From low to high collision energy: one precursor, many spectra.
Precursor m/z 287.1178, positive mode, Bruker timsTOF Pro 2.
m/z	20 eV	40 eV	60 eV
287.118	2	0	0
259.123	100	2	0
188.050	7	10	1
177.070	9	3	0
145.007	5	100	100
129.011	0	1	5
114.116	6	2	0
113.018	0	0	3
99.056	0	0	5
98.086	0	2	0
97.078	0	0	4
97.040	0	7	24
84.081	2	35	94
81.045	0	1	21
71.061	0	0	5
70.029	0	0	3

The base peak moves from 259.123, C10H19N4O2S+, at the lowest energy to 145.007, C4H5N2O2S+, at the highest.
{"adduct": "[M+H]+", "fragments": "259.123 C10H19N4O2S+, 188.050 C6H10N3O2S+, 145.007 C4H5N2O2S+, 97.040 C4H5N2O+, 84.081 C5H10N+, 81.045 C4H5N2+", "formula": "C11H18N4O3S", "smiles": "O=C1NCCN(S(=O)(=O)c2cnn(C)c2)C1C(C)C"}
